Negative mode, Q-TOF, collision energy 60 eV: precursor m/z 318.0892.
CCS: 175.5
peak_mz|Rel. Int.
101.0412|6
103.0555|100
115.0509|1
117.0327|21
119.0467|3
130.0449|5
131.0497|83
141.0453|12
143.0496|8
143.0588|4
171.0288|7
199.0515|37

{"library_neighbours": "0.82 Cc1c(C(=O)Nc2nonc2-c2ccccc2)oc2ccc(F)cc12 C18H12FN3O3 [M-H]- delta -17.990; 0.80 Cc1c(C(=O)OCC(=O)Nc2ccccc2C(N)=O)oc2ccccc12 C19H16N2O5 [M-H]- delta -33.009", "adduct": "[M-H]-", "formula": "C18H13N3O3", "fragments": "130.0449 C9H6O-, 103.0555 C8H7-, 101.0412 C8H5-", "groups": "amide; benzene ring; furan", "smiles": "Cc1c(C(=O)Nc2nonc2-c2ccccc2)oc2ccccc12"}
